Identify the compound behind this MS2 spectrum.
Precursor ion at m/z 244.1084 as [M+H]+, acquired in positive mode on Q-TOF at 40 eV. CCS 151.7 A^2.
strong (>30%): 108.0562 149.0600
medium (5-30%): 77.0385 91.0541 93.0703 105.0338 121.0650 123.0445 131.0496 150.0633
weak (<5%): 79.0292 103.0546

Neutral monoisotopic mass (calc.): 243.1008. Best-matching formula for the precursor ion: C13H14N3O2+. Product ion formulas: 149.0600 C9H9O2+, 123.0445 C7H7O2+, 108.0562 C5H6N3+. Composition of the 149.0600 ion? C9H9O2+. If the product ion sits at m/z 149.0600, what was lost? C4H5N3. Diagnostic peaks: 91.0541 = benzyl/tropylium; 77.0385 = phenyl. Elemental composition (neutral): C13H13N3O2. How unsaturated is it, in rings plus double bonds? 9. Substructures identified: aniline nitrogen, benzene ring, pyrimidine. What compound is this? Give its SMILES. c1cnc(NCc2ccc3c(c2)OCCO3)nc1. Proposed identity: N-[(2,3-dihydro-1,4-benzodioxin-6-yl)methyl]pyrimidin-2-amine.
